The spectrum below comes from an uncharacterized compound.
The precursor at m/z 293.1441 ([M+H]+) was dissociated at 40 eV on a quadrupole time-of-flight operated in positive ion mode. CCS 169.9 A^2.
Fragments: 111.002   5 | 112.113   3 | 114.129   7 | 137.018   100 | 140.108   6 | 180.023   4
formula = C14H20N4OS
groups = urea; imidazole; thiazole; long alkyl chain
smiles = C1CCCCN(C(=O)NCc2cn3ccsc3n2)CC1
